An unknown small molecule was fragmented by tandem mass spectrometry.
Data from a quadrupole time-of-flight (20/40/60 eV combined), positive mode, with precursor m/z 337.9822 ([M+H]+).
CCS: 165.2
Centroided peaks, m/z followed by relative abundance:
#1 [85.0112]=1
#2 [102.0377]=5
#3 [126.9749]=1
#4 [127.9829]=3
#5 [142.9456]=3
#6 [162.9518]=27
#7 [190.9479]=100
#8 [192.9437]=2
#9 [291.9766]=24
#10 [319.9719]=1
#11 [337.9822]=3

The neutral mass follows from [M+H]+ as 337.9822 - 1.0073 = 336.9749 Da.
Within 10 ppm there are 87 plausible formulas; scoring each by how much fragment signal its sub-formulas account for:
C13H8ClN3O2S2 +0.8 ppm, 100%
C12H8N3O3PS2 +1.3 ppm, 100%
C12H10Cl2FNO3S +2.0 ppm, 100%
Both C12H10Cl2FNO3S and C13H8ClN3O2S2 annotate the same product ions, yet the formula is C12H10Cl2FNO3S (+2.0 ppm, RDBE 7).
What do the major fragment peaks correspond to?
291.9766 C11H9Cl2FNOS+, loss of formic acid (or H2O + CO) (CH2O2)
162.9518 C6H2Cl2F+, loss of C6H9NO3S
102.0377 C4H8NS+, loss of C8H3Cl2FO3
Rough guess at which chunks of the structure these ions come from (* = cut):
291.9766 *C1(NC(=O)c2cc(F)c(Cl)cc2Cl)CCSC1
162.9518 *c1cc(F)c(Cl)cc1Cl
102.0377 *NC1(*)CCSC1
Spectrum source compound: O=C(NC1(C(=O)O)CCSC1)c1cc(F)c(Cl)cc1Cl, C12H10Cl2FNO3S.
